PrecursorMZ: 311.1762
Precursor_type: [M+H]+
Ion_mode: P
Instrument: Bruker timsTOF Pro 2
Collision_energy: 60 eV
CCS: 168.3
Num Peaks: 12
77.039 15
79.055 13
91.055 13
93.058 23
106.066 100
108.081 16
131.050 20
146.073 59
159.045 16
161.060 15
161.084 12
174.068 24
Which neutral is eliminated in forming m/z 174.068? C8H13N2. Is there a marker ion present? 77.039 = phenyl. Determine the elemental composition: C19H22N2O2. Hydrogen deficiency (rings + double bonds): 10. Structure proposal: COc1ccc2oc(C(C)NCc3cccnc3C)c(C)c2c1.
